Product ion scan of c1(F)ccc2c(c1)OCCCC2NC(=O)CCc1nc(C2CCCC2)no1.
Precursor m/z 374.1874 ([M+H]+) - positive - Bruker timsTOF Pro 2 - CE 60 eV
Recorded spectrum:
mz	rel. int. (%)
77.039	2
83.029	2
91.055	3
97.045	5
109.046	100
115.055	7
117.071	10
125.041	71
127.055	3
137.040	3
137.077	22
145.066	3
147.061	2
150.049	12
163.057	2
165.072	37
CCS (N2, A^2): 196.2
